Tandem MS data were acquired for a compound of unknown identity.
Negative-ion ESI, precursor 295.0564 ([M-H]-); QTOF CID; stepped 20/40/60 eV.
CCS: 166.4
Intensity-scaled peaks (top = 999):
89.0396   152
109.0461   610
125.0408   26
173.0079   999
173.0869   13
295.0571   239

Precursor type [M-H]-; M(neutral) = 295.0564 + 1.0073 = 296.0637 Da.
Mass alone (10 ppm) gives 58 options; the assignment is C13H13FN2O3S, error +2.0 ppm, RDBE 8.
MS2 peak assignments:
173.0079 C7H6FO2S-, loss of C6H6N2O
109.0461 C7H6F-, loss of C6H6N2O3S
89.0396 C7H5-, loss of C6H7FN2O3S
Portions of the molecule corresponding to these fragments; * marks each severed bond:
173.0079 *S(=O)(=O)c1ccc(C)c(F)c1
109.0461 *c1ccc(C)c(F)c1
89.0396 *c1ccc(C)c(*)c1
Identified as c1(NS(=O)(=O)c2ccc(C)c(F)c2)nocc1C1CC1 (molecular formula C13H13FN2O3S).
